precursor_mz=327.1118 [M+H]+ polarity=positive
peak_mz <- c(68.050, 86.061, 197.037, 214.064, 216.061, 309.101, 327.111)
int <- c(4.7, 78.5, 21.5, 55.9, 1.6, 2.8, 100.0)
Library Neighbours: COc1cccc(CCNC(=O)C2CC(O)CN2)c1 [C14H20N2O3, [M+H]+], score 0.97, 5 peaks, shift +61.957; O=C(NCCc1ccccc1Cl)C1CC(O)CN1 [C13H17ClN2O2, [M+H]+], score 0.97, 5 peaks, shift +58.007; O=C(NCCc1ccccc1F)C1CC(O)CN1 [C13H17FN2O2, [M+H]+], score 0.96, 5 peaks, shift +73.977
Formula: C15H19ClN2O4
Groups: amide, alcohol, secondary amine, benzene ring, pyrrolidine, aryl chloride
Smiles: c1(CCNC(=O)C2CC(O)CN2)cc(Cl)c2c(c1)OCCO2
Name: N-[2-(8-chloro-2,3-dihydro-1,4-benzodioxin-6-yl)ethyl]-4-hydroxypyrrolidine-2-carboxamide
Instrument: Bruker timsTOF Pro 2
Collision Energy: 20 eV
